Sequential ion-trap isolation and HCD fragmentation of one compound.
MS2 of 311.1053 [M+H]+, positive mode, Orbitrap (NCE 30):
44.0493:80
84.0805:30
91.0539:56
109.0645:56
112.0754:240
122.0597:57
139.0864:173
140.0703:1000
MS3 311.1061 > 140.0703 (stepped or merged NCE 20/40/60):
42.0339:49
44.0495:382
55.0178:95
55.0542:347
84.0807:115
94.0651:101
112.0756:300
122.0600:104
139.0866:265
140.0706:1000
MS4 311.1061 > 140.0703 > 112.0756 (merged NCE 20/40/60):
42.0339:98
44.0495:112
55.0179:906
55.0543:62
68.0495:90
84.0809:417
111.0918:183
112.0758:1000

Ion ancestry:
C14H19N2O4S+ -(C7H9NO2S)-> C7H10NO2+ -(CO)-> C6H10NO+
Q: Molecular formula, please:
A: C14H18N2O4S
Q: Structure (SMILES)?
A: Cc1ccccc1S(=O)(=O)NC(=O)C1CCN(C)C(=O)C1
